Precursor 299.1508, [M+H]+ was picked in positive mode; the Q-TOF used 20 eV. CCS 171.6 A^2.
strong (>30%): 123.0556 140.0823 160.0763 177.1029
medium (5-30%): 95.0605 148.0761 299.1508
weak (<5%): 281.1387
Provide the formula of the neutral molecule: C16H18N4O2. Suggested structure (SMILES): Cc1cc(CC(=O)NCCc2nc3c(C)cccc3o2)n[nH]1.
